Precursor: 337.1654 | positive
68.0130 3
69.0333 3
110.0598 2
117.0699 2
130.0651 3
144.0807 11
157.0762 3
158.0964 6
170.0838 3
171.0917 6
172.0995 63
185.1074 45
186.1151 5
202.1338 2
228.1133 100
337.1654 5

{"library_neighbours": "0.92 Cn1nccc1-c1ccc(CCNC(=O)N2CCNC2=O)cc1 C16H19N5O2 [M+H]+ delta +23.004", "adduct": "[M+H]+", "formula": "C19H20N4O2", "fragments": "228.1133 C13H14N3O+, 185.1074 C12H13N2+, 172.0995 C11H12N2+", "name": "5-cyclopropyl-N-{2-[4-(1-methyl-1H-pyrazol-5-yl)phenyl]ethyl}-1,2-oxazole-3-carboxamide", "smiles": "Cn1nccc1-c1ccc(CCNC(=O)c2cc(C3CC3)on2)cc1", "instrument": "Orbitrap ID-X", "collision_energy": "NCE 45%"}
